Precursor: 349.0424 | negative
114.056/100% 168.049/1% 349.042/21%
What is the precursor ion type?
[M-H]-
Which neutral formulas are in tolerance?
C16H15ClN2O3S (+1.4 ppm), C19H8F2N2O3 (-1.8 ppm), C12H19ClF3O2PS (+3.6 ppm), C12H8F2N8OS (-3.7 ppm); 134 CHNOPSFCl formulas within 10 ppm
Neutral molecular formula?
C16H15ClN2O3S
Q: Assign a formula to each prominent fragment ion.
114.056 C5H8NO2-
Proposed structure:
O=C(O)C1CCCN1C(=O)Cc1csc(-c2ccccc2Cl)n1
MS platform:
Bruker timsTOF Pro 2
Collision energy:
20 eV
Collision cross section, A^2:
186.1
